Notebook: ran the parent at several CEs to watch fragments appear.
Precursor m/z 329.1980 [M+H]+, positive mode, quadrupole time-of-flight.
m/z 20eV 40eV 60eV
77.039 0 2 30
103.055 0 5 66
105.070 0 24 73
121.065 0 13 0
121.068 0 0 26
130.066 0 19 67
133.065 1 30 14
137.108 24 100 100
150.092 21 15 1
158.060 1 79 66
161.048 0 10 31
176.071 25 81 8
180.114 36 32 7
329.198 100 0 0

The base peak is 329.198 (C18H25N4O2+) when the collision energy is low and 137.108 (C8H13N2+) when it is high.
MS2 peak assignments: 180.114 C9H14N3O+; 176.071 C10H10NO2+; 158.060 C10H8NO+; 150.092 C9H12NO+; 137.108 C8H13N2+; 133.065 C9H9O+; 130.066 C9H8N+; 121.065 C8H9O+
Formula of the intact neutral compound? C18H24N4O2
Predicted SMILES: N1(C(=O)NCCc2c(C)nn(C)c2C)CCc2ccc(O)cc2C1
